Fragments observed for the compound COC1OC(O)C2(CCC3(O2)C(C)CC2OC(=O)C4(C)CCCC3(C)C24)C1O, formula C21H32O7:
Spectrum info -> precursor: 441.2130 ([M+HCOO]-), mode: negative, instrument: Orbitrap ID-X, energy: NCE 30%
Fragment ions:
abundant, over 30%: 395.2057, 141.0555, 71.0135, 44.9978
less abundant, 5 to 30%: 305.1743, 109.0292
